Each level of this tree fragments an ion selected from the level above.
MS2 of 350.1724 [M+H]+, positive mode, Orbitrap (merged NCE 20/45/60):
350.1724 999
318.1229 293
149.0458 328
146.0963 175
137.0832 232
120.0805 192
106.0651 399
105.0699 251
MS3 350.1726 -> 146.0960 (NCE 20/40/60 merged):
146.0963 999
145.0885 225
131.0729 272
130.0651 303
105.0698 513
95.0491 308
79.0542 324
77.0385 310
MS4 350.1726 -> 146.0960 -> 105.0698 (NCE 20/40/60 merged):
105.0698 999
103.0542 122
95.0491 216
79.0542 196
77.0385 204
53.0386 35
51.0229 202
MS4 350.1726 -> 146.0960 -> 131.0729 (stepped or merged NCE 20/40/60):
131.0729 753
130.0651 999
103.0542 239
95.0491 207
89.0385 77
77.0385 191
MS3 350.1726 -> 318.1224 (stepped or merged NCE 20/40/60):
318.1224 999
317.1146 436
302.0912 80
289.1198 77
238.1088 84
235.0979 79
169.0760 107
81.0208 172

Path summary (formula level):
C18H20N7O+ -(CH6N)-> C17H14N6O+
formula	C18H19N7O
smiles	Cc1ccc(C)c(-n2ncc(Nc3nc4c(cnn4C)c(=O)[nH]3)c2C)c1
